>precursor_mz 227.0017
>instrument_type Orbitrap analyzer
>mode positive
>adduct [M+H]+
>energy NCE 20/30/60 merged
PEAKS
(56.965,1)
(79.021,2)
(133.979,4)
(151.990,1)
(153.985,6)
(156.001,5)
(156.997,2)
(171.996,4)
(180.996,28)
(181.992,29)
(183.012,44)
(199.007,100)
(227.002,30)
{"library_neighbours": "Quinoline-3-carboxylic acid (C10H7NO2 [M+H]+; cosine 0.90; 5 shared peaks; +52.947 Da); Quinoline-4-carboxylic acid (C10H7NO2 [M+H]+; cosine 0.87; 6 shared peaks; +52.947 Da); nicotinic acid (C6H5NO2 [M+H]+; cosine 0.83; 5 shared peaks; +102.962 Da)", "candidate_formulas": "C9H4ClFN2O2 (-0.5 ppm), C10H8ClO2P (-2.7 ppm), C11H8Cl2O (-3.5 ppm), C9H6O5S (+3.7 ppm); 11 CHNOPSFCl formulas within 5 ppm", "formula": "C9H4ClFN2O2", "precursor_ion": "C9H5ClFN2O2+", "fragments": "199.007 C8H5ClFN2O+, 183.012 C8H5ClFN2+, 180.996 C8H3ClFN2+", "neutral_losses": "CO (carbon monoxide) to 199.007; CO2 (carbon dioxide) to 183.012; CH2O2 (formic acid (or H2O + CO)) to 180.996", "rdbe": "8", "groups": "carboxylic acid, benzene ring, pyrimidine, aryl fluoride, aryl chloride", "smiles": "n1cc2cc(Cl)c(F)cc2nc1C(=O)O"}
